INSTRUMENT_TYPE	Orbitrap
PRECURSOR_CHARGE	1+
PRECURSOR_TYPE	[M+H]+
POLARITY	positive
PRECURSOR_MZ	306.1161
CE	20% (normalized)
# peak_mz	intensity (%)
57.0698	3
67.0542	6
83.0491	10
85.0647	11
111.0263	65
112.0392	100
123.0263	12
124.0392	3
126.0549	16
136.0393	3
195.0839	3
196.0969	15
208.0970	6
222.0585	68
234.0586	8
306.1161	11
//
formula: C16H19NO3S
smiles: c1(C(=O)N(CCc2cccs2)C2CCOCC2)ccco1
